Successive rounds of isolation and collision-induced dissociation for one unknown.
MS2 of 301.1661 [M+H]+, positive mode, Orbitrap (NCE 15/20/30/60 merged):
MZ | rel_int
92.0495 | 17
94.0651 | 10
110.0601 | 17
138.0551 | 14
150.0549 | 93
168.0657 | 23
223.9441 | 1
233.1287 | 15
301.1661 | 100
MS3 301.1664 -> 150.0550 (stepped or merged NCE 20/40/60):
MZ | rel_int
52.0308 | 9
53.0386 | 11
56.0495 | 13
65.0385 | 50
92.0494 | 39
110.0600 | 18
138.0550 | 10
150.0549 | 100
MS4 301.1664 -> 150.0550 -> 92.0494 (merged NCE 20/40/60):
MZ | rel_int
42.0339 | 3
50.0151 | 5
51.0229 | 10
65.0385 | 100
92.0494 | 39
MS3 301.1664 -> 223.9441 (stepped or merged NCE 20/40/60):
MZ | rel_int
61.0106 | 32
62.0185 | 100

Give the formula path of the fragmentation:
C16H21N4O2+ -(C8H13N3)-> C8H8NO2+ -(C2H2O2)-> C6H6N+
Question: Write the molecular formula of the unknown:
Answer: C16H20N4O2
Question: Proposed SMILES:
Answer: COc1nc(C)ccc1C(=O)N1CCC(n2ccnc2)CC1
